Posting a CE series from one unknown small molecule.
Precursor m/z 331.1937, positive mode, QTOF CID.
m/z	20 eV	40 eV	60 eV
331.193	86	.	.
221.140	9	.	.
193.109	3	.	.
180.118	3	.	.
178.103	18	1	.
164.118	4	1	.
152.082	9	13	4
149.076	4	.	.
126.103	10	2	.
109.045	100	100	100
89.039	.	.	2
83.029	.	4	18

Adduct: [M+H]+
Formula: C18H23FN4O
Smiles: Cc1nn(C)c(C)c1NC(=O)CN(Cc1ccc(F)cc1)C1CC1
